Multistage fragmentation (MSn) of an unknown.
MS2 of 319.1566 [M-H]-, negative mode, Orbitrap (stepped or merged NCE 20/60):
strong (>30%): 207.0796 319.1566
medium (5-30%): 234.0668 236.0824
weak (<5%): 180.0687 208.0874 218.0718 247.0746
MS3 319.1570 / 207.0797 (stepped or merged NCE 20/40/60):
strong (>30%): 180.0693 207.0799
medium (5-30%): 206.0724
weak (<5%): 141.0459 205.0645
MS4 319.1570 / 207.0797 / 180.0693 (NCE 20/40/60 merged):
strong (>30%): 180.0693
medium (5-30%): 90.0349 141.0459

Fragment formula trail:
C19H19N4O-, minus C6H10NO gives C13H9N3-, minus CHN gives C12H8N2-
Which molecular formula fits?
C19H20N4O
Structure, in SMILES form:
CN1CCCC1C(=O)Nc1ccc(-c2nc3ccccc3[nH]2)cc1
